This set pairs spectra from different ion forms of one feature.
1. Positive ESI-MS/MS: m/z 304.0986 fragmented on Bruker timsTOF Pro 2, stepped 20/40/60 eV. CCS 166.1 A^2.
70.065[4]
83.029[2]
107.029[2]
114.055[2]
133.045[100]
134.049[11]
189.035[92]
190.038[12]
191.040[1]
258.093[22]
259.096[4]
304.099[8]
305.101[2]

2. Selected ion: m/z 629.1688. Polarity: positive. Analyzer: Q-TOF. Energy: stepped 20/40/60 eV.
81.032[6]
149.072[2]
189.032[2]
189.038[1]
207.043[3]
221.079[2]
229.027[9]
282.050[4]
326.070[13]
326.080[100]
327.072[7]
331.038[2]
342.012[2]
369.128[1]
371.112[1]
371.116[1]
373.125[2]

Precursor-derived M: 303.0913 from 304.0986 as [M+H]+; 303.0898 from 629.1688 as [2M+Na]+.
FORMULA: C16H14FNO4
FRAGMENTS: from the [M+H]+ precursor, 258.093 C15H13FNO2+, 189.035 C11H6FO2+, 133.045 C9H6F+, 70.065 C4H8N+
SMILES: c1ccc(F)c(-c2ccc(C(=O)N3CCCC3C(=O)O)o2)c1
